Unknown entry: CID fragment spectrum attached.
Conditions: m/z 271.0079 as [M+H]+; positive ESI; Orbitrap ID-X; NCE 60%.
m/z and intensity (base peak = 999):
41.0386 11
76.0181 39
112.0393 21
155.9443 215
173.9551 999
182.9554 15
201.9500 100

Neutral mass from [M+H]+: 271.0079 - 1.0073 = 270.0006 Da.
Allowing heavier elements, C10H11BrN2O2 fits at +0.9 ppm (RDBE 6).
Product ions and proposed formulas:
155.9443 C5H3BrN+, loss of C5H9NO2
76.0181 C5H2N+, loss of C5H10BrNO2
Substructures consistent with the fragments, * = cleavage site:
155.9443 *c1ccc(Br)cn1
76.0181 *c1ccc(*)nc1
The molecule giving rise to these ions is c1cc(Br)cnc1C(=O)N1CC(CO)C1 (C10H11BrN2O2).
